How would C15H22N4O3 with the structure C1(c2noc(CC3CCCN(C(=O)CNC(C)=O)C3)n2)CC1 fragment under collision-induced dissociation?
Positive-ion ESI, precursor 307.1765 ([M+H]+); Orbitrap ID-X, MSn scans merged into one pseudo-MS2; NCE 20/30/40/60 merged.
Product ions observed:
intense [30-100%]:
208.144 [C11H18N3O+] 126.091 [C7H12NO+]
moderate [5-30%]:
307.177 [C15H23N4O3+] 265.166 [C13H21N4O2+] 108.081 [C7H10N+] 100.039 [C4H6NO2+] 83.049 [C5H7O+] 81.070 [C6H9+] 80.049 [C5H6N+]
faint [0-5%]:
109.065 [C7H9O+] 84.081 [C5H10N+] 79.054 [C6H7+]
